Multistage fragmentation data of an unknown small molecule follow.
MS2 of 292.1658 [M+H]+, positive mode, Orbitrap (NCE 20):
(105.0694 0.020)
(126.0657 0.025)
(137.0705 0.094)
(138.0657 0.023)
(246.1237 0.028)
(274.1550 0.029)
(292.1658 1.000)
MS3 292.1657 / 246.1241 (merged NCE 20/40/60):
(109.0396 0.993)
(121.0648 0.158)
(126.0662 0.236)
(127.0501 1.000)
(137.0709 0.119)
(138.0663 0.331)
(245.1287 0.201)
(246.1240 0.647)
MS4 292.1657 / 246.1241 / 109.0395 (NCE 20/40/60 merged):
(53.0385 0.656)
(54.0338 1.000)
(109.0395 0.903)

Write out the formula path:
C15H22N3O3+, minus C2H6O gives C13H16N3O2+, minus C8H11NO gives C5H5N2O+
Suggest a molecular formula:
C15H21N3O3
Suggested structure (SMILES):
C1C(C(=O)O)C12CCN(C(=O)c1cc(C)nn1CC)CC2
